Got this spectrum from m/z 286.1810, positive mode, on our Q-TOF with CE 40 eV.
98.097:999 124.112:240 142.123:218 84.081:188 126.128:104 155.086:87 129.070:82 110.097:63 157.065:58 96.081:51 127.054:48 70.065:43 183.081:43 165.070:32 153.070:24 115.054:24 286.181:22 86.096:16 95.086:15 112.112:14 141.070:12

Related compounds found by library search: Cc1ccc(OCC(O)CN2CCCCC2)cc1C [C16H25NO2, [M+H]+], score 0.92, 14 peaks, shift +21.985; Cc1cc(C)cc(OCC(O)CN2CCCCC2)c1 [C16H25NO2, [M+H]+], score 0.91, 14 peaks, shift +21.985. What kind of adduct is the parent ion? [M+H]+. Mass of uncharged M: 285.1729. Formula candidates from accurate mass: C11H23N7S (+0.6 ppm), C10H25ClFN5O (+2.0 ppm), C18H23NO2 (+3.0 ppm), C13H24ClN5 (+6.0 ppm); 14 CHNOPSFCl formulas within 10 ppm. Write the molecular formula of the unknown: C18H23NO2. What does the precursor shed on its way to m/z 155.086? C6H13NO2. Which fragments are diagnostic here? 84.081 = tetrahydropyridinium (piperidine type). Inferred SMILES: c1cccc2ccc(OCC(O)CN3CCCCC3)cc12.
